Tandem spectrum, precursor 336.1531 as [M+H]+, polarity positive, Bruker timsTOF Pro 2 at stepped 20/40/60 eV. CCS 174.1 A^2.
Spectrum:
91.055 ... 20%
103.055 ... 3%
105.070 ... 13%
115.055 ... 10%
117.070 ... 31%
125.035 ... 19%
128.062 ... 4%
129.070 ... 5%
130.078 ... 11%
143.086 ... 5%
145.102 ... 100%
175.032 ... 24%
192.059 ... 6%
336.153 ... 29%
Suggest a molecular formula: C17H19F2N3O2
2D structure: Cn1nc(C(=O)NCC2CCCc3ccccc32)cc1OC(F)F
